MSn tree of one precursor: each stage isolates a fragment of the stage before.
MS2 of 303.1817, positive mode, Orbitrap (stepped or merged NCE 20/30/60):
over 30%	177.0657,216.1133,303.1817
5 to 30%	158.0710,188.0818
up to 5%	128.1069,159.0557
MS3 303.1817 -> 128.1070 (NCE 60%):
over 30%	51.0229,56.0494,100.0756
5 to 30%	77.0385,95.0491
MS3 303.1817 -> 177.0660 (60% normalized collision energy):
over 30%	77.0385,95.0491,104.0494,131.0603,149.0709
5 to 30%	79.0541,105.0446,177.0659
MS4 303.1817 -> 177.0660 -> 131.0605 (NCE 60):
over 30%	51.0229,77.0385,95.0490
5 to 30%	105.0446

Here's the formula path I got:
C16H23N4O2+ -(C9H9N3O)-> C7H14NO+
{"adduct": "[M+H]+", "formula": "C16H22N4O2", "smiles": "Cc1ccn2cc(C(=O)NCCCN3CCOCC3)nc2c1"}
